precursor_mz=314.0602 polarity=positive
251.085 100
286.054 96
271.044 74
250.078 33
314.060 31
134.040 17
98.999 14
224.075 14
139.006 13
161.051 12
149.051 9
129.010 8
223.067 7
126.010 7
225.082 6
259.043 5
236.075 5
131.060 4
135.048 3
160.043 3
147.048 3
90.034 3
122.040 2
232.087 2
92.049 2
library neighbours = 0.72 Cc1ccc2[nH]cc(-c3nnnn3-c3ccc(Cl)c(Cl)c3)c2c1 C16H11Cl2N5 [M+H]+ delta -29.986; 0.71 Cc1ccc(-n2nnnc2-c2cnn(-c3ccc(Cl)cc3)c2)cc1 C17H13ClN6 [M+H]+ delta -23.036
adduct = [M+H]+
formula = C15H9ClFN5
smiles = n1nnn(-c2ccc(Cl)cc2)c1-c1c[nH]c2ccc(F)cc12
name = 3-[1-(4-chlorophenyl)-1H-tetraazol-5-yl]-5-fluoro-1H-indole
instrument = Orbitrap ID-X
collision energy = merged NCE 20/30/60
